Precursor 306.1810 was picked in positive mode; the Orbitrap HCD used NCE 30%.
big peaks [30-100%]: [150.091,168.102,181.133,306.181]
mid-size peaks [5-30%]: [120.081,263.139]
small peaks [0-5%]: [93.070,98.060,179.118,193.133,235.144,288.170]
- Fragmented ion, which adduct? [M+H]+
- Candidate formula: C16H23N3O3
- Connectivity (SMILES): Cc1cnc(CN(C)C(=O)C2CC(=O)N(C)C2)c(C)c1OC
